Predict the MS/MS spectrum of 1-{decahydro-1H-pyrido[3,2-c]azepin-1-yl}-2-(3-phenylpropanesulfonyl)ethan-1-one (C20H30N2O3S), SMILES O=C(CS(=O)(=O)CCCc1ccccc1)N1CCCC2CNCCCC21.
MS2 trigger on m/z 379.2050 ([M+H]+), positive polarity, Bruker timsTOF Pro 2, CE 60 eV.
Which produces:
70.066 [15] <C4H8N+>
77.039 [18] <C6H5+>
79.055 [22] <C6H7+>
81.070 [9] <C6H9+>
82.066 [15] <C5H8N+>
84.081 [19] <C5H10N+>
91.055 [82] <C7H7+>
93.071 [29] <C7H9+>
94.066 [12] <C6H8N+>
95.086 [13] <C7H11+>
96.082 [83] <C6H10N+>
108.082 [10] <C7H10N+>
109.102 [11] <C8H13+>
110.097 [73] <C7H12N+>
122.097 [12] <C8H12N+>
124.113 [36] <C8H14N+>
126.128 [11] <C8H16N+>
136.113 [26] <C9H14N+>
138.093 [11] <C8H12NO+>
138.129 [100] <C9H16N+>
CCS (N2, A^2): 181.4
